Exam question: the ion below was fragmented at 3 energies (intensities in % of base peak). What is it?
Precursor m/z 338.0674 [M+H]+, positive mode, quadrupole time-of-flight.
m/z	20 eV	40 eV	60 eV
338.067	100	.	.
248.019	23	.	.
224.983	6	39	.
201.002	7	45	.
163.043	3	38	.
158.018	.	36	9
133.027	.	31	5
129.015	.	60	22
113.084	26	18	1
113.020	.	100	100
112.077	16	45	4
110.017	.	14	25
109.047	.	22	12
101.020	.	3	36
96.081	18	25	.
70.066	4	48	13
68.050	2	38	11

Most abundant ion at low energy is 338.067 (C13H15F3NO4S+); at high energy it is 113.020 (C6H3F2+).
{"formula": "C13H14F3NO4S", "smiles": "O=S(=O)(c1cc(F)ccc1OC(F)F)N1CCOCC12CC2"}
